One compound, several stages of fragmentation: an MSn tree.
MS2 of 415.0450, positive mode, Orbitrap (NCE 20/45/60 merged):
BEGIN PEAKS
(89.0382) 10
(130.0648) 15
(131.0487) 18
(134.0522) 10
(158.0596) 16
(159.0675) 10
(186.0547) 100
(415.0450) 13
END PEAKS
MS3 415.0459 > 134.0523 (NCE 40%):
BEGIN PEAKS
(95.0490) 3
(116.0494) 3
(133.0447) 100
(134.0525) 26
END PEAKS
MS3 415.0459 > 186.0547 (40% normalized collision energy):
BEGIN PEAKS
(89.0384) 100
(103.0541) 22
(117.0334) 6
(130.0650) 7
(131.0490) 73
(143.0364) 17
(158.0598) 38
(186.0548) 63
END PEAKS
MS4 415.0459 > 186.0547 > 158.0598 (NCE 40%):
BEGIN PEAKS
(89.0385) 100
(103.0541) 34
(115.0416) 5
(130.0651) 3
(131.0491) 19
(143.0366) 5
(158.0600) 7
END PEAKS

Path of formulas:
C20H17BrFN2O2+ -(C11H10BrN2O2)-> C9H7F+
C20H17BrFN2O2+ -(C9H9BrFN)-> C11H8NO2+ -(CO)-> C10H8NO+
- Which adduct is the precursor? [M+H]+
- Which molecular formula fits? C20H16BrFN2O2
- Any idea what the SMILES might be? c1(C(=O)NC2CC2c2ccc(Br)c(F)c2)cn(C)c(=O)c2ccccc12
